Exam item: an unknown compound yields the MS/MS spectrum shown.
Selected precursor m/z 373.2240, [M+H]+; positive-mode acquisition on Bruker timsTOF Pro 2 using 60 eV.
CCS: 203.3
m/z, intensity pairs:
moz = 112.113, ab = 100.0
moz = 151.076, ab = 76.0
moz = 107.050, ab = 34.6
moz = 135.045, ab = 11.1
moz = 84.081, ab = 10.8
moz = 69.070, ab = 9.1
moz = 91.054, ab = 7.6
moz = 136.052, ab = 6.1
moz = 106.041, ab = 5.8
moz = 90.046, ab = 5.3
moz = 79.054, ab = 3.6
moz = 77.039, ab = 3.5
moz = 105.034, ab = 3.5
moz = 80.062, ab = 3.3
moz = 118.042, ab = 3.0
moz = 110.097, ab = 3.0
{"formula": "C20H28N4O3", "smiles": "COc1ccc(CNC(=O)c2cnn(CCN3CCCCC3)c2)cc1OC"}
